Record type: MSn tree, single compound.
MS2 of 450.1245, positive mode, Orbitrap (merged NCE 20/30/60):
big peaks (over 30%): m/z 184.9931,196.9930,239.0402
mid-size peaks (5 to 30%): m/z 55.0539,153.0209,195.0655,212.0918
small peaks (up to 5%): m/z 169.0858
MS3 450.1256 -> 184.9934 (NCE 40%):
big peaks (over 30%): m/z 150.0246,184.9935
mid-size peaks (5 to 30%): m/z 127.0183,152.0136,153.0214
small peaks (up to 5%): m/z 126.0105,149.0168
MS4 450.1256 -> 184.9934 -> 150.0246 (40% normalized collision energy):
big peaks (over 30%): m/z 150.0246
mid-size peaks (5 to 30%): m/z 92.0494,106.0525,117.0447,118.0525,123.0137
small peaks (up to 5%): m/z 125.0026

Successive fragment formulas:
C21H25ClN3O4S+ -(C14H19NO4)-> C7H6ClN2S+ -(Cl)-> C7H6N2S+
ADDUCT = [M+H]+
FORMULA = C21H24ClN3O4S
SMILES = COc1cc(C(=O)NC(=S)Nc2cccc(Cl)c2N2CCCC2)cc(OC)c1OC
NAME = N-{[3-chloro-2-(pyrrolidin-1-yl)phenyl]carbamothioyl}-3,4,5-trimethoxybenzamide
